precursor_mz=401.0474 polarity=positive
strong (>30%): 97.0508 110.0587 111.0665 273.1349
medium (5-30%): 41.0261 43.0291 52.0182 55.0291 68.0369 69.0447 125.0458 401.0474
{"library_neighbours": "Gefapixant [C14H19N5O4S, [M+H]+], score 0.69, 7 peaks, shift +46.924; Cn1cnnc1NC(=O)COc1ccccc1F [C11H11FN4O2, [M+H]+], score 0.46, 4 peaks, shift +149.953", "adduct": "[M+H]+", "neutral_mass": "400.0396", "formula": "C14H17IN4O2", "precursor_ion": "C14H18IN4O2+", "fragments": "273.1349 C14H17N4O2+; 125.0458 C4H5N4O+; 111.0665 C4H7N4+; 110.0587 C4H6N4+; 97.0508 C3H5N4+", "class": "Ethers", "smiles": "COc1cc(C(C)C)c(Oc2cnc(N)nc2N)cc1I", "instrument": "Orbitrap ID-X, MSn scans merged into one pseudo-MS2", "collision_energy": "NCE 20/40/45/60 merged"}
